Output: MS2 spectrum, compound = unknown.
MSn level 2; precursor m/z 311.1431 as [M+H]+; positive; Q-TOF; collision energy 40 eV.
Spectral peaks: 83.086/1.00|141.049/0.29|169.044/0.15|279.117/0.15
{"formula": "C15H22N2O3S", "smiles": "COC(=O)c1nc(NC(=O)C2(C)CCCC2)sc1C(C)C"}
